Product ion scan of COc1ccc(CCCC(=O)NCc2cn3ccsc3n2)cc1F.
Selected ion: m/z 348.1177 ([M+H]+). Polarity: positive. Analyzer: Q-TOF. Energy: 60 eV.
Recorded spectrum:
137.0172=100% <C6H5N2S+>, 111.0016=41%, 139.0559=9% <C8H8FO+>, 110.0063=4%, 162.0482=2%
CCS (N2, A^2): 167.3
